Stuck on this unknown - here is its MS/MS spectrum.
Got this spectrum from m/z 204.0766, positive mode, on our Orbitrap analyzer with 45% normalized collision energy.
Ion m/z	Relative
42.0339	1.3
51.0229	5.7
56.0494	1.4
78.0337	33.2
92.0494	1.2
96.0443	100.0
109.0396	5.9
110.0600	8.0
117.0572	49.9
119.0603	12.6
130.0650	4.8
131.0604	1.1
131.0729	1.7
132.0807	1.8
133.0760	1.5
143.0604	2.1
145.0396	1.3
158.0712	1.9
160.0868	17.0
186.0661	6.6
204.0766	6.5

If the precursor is [M+H]+, then M = 204.0766 - 1.0073 = 203.0693 Da.
Accurate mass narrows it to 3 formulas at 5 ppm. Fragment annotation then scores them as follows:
C10H9N3O2 -0.8 ppm, 100%
C7H13ClF3N +2.3 ppm, 0%
C5H10ClN7 +3.5 ppm, 16%
m/z 160.0868: C9H10N3+ (C10H9N3O2); unassigned (C5H10ClN7).
In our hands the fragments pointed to C10H9N3O2: -0.8 ppm, RDBE 8.
Fragments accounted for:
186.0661 C10H8N3O+, loss of water (H2O)
160.0868 C9H10N3+, loss of carbon dioxide (CO2)
109.0396 C5H5N2O+, loss of C5H5NO
78.0337 C5H4N+, loss of C5H6N2O2
These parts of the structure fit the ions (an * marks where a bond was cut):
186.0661 *C(=O)c1cnn(-c2ccccn2)c1C
160.0868 *c1cnn(-c2ccccn2)c1C
109.0396 *C(=O)c1cnn(*)c1C
78.0337 *c1ccccn1
The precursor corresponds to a C10H9N3O2 species with structure c1cccc(-n2ncc(C(=O)O)c2C)n1.
